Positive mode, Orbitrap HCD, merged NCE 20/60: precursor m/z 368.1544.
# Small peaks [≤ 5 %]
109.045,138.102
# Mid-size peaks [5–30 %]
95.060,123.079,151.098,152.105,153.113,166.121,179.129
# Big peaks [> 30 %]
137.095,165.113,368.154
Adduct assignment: [M+H]+. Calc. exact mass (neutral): 367.1478. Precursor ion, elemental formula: C16H23FN5O2S+. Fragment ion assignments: 179.129 C9H15N4+; 165.113 C8H13N4+; 151.098 C7H11N4+; 137.095 C7H11N3+; 123.079 C6H9N3+. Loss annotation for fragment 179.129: C7H8FNO2S. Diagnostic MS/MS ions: 109.045 = fluorobenzyl. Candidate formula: C16H22FN5O2S. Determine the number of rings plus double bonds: 8. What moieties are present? aniline nitrogen, sulfonamide, benzene ring, pyrimidine, aryl fluoride. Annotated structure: C(CNc1cc(N(C)C)nc(C)n1)NS(=O)(=O)c1cc(F)ccc1C.
